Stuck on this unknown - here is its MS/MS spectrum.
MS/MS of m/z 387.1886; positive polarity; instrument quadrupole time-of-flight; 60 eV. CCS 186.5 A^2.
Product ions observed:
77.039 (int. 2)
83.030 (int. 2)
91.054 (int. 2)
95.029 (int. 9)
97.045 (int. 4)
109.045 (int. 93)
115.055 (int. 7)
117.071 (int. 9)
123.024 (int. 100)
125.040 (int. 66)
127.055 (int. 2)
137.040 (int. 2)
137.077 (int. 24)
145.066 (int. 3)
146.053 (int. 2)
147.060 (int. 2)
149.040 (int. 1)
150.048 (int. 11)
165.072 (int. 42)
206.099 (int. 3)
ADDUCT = [M+H]+
FORMULA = C22H24F2N2O2
NAME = N-(8-fluoro-2,3,4,5-tetrahydro-1-benzoxepin-5-yl)-1-(2-fluorobenzoyl)piperidin-4-amine
SMILES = O=C(c1ccccc1F)N1CCC(NC2CCCOc3cc(F)ccc32)CC1
